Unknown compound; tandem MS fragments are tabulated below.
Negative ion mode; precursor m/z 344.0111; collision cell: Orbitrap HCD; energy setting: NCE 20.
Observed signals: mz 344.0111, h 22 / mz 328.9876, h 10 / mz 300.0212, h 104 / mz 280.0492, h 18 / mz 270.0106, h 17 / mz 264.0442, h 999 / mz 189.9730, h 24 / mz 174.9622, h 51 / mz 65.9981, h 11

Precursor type [M-H]-; M(neutral) = 344.0111 + 1.0073 = 345.0184 Da.
formula_candidates=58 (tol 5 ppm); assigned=C12H12ClN3O5S; error=-0.7 ppm; rdbe=8
Diagnostic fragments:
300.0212 C11H11ClN3O3S-, loss of carbon dioxide (CO2)
264.0442 C11H10N3O3S-, loss of CHClO2
174.9622 C6H4ClO2S-, loss of C6H7N3O3
Explained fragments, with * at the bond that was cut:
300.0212 *c1ccc(S(=O)(=O)Nc2cc(OC)n(C)n2)cc1Cl
264.0442 *c1ccc(S(=O)(=O)Nc2cc(OC)n(C)n2)cc1*
174.9622 *c1ccc(S(*)(=O)=O)cc1Cl
Formula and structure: C12H12ClN3O5S; O=S(=O)(Nc1cc(OC)n(C)n1)c1ccc(C(=O)O)c(Cl)c1
